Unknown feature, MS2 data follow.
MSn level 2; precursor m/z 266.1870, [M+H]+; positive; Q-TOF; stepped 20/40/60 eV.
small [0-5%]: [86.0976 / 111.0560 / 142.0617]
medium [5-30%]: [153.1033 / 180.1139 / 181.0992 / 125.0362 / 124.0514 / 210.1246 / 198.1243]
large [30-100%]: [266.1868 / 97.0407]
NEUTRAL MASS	265.1790
PRECURSOR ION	C14H24N3O2+
FORMULA	C14H23N3O2
RDBE	5
SMILES	CC(C)Cn1[nH]c(CC(=O)NC2CCCC2)cc1=O
